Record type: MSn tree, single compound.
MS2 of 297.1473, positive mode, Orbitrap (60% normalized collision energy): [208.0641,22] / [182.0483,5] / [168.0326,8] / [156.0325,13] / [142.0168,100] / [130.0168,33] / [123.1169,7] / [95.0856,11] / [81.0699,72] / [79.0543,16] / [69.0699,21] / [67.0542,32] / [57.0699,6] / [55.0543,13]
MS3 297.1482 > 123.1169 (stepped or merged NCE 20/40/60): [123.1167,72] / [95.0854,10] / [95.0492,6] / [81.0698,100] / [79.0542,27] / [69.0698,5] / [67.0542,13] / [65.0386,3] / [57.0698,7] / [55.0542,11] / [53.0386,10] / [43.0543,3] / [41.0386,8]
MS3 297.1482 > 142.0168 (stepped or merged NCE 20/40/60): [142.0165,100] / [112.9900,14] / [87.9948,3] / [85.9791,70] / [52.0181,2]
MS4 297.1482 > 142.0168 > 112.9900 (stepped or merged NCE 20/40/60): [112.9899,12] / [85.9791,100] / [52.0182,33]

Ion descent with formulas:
C14H22ClN4O+ -(C5H7ClN4O)-> C9H15+
C14H22ClN4O+ -(C9H17NO)-> C5H5ClN3+ -(CH3N)-> C4H2ClN2+
Which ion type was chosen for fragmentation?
[M+H]+
What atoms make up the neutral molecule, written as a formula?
C14H21ClN4O
Structure, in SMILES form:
C1CC(CC(C)(C)C(N)=O)CN(c2ncncc2Cl)C1
